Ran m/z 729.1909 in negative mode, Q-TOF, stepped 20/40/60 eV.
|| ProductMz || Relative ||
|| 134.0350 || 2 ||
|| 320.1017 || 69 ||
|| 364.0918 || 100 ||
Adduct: [2M-H]-
Formula: C17H14F3N3O3
Precursor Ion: C34H27F6N6O6-
Smiles: O=C(O)c1cnc(C(=O)N2CCC(c3cccc(C(F)(F)F)c3)C2)cn1
